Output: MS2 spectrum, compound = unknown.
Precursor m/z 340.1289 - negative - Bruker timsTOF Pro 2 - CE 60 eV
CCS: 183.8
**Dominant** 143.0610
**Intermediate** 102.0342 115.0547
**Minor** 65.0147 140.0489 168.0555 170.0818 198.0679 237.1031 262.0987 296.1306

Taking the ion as [M-H]-, the neutral mass is 340.1289 + 1.0073 = 341.1362 Da.
56 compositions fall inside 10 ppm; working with C18H19N3O4 (-4.0 ppm; RDBE 11).
Main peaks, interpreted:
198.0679 C11H8N3O-, loss of C7H10O3
143.0610 C9H7N2-, loss of C9H11NO4
102.0342 C7H4N-, loss of C11H14N2O4
Structural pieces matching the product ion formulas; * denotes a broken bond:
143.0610 *c1cc(-c2ccccc2)[nH]n1
Assigned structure O=C(c1cc(-c2ccccc2)[nH]n1)N1CC2COCCC2(C(=O)O)C1; molecular formula C18H19N3O4.
